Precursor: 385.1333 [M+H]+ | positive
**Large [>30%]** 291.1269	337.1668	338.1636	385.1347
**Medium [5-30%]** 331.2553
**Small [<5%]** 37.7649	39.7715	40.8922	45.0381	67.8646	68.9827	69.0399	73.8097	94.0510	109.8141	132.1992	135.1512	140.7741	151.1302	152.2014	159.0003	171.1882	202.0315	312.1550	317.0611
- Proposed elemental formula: C19H20N4O3S
- Can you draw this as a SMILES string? c1(-c2nnc(C)n2C)cccc(NC(=O)c2cccc(S(=O)(=O)CC)c2)c1
- Instrument: Bruker timsTOF Pro 2
- Which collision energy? 20/40/60 eV combined
- CCS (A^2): 256.1
